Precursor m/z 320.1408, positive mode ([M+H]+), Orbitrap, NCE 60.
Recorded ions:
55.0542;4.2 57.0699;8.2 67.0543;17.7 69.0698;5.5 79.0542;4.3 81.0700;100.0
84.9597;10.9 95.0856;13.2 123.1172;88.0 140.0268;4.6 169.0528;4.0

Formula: C18H22ClNO2. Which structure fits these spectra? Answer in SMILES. C1CC2(C)C(=O)CC1(C(=O)Nc1ccc(C)c(Cl)c1)C2(C)C. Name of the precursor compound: N-(3-chloro-4-methylphenyl)-4,7,7-trimethyl-3-oxobicyclo[2.2.1]heptane-1-carboxamide.
